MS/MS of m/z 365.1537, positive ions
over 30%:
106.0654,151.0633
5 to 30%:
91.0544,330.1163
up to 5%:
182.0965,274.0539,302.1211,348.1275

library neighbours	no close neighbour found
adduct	[M+NH4]+
formula	C18H21NO4S
fragments	348.1275 C18H22NO4S+, 330.1163 C18H20NO3S+, 302.1211 C17H20NO2S+, 274.0539 C14H12NO3S+, 151.0633 C8H9NO2+, 106.0654 C7H8N+, 91.0544 C7H7+
neutral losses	H3N (ammonia from the adduct) to 348.1275
diagnostic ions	91.0544 = benzyl/tropylium
smiles	CC(C)(C)c1ccccc1S(=O)(=O)Nc1cccc(CC(=O)O)c1
instrument	Bruker timsTOF Pro 2
collision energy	20/40/60 eV combined
ccs	186.8
